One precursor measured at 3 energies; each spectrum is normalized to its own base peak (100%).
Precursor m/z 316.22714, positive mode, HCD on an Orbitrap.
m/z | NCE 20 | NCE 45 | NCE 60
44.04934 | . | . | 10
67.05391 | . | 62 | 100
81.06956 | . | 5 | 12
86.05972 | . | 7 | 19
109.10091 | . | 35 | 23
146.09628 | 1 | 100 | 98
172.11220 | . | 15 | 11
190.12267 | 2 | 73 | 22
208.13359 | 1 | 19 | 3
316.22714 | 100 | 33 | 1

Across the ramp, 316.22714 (C20H30NO2+) is the base peak at the low end and 67.05391 (C5H7+) at the high end.
1. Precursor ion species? [M+H]+
2. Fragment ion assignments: 208.13359 C12H18NO2+; 190.12267 C12H16NO+; 172.11220 C12H14N+; 146.09628 C10H12N+; 109.10091 C8H13+; 86.05972 C4H8NO+; 81.06956 C6H9+; 67.05391 C5H7+
3. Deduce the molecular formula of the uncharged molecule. C20H29NO2
4. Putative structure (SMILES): OC(COCC1CC2CCC1C2)CN1CCc2ccccc2C1
